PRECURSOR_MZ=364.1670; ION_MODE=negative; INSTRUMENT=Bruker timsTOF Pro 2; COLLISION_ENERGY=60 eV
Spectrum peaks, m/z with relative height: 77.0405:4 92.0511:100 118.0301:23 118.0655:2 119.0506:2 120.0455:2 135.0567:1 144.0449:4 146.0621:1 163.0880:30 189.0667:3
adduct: [M-H]-
candidate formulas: C13H25ClFN7O2 (+0.1 ppm), C21H23N3O3 (+0.9 ppm), C16H24ClN7O (+3.3 ppm), C17H29ClFNO4 (-7.2 ppm); 55 CHNOPSFCl formulas within 10 ppm
formula: C21H23N3O3
fragments: 163.0880 C9H11N2O-; 144.0449 C9H6NO-; 118.0301 C7H4NO-; 92.0511 C6H6N-; 77.0405 C6H5-
groups: amide; benzene ring; pyrrolidine
smiles: CCNC(=O)c1ccc(NC(=O)C2CCCN2C(=O)c2ccccc2)cc1
